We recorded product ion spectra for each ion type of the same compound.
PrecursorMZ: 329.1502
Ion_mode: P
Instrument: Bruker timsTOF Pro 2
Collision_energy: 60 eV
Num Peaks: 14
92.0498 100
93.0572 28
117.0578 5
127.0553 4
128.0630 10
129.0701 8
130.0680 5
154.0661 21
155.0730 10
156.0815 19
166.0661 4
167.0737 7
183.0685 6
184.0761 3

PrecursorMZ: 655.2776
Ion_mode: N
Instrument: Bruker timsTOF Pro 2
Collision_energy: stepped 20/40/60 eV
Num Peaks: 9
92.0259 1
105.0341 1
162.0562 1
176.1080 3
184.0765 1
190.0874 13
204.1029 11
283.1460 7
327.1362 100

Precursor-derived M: 328.1429 from 329.1502 as [M+H]+; 328.1424 from 655.2776 as [2M-H]-.
Formula	C18H20N2O4
Fragments	from the [2M-H]- precursor, 327.1362 C18H19N2O4-, 283.1460 C17H19N2O2-, 204.1029 C12H14NO2-, 190.0874 C11H12NO2-, 176.1080 C11H14NO-
Smiles	CCCC(NC(=O)c1cccc(OCc2cccnc2)c1)C(=O)O
